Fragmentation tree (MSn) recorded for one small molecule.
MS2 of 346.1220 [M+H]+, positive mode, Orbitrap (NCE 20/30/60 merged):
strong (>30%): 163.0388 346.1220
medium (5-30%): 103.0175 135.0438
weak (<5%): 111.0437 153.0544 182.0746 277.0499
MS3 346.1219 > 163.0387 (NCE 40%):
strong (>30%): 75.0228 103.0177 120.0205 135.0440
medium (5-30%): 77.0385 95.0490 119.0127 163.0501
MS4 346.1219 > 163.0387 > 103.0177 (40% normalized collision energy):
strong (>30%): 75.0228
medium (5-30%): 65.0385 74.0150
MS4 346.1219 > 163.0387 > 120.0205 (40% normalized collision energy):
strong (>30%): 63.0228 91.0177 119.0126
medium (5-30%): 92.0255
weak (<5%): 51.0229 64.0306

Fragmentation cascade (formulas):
C17H20N3O3S+ -(C8H13N3S)-> C9H7O3+ -(C2H4O2)-> C7H3O+
C17H20N3O3S+ -(C8H13N3S)-> C9H7O3+ -(C2H3O)-> C7H4O2+
Determine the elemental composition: C17H19N3O3S
Propose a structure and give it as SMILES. COC(=O)c1ccc(C(=O)N2CCC(c3nnc(C)s3)CC2)cc1
